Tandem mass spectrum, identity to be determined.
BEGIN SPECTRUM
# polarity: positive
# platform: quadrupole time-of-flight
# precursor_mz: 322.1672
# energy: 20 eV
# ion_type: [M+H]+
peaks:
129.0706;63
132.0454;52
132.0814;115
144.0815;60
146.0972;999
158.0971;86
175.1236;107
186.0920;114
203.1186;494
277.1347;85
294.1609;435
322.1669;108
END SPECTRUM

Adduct [M+H]+ -> M = 322.1672 - 1.0073 = 321.1599 Da
How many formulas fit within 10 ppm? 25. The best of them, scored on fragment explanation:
C15H20FN5O2 -0.6 ppm, 83%
C18H19N5O +3.0 ppm, 100%
C13H19F4N5 +7.1 ppm, 90%
Of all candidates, C18H19N5O explains the product ions best (+3.0 ppm, RDBE 12).
Proposed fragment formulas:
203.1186 C12H15N2O+, loss of C6H5N3
186.0920 C12H12NO+, loss of C6H8N4
175.1236 C11H15N2+, loss of C7H5N3O
158.0971 C11H12N+, loss of C7H8N4O
146.0972 C10H12N+, loss of C8H8N4O
144.0815 C10H10N+, loss of C8H10N4O
132.0814 C9H10N+, loss of C9H10N4O
129.0706 C10H9+, loss of C8H11N5O
Portions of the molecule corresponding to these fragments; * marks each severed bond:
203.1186 *CC(=O)N1CC(N)C(c2ccccc2)C1
186.0920 *CC(=O)N1CC(*)C(c2ccccc2)C1
144.0815 *C1CN(*)CC1c1ccccc1
Taken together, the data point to NC1CN(C(=O)Cn2nnc3ccccc32)CC1c1ccccc1 (C18H19N5O).
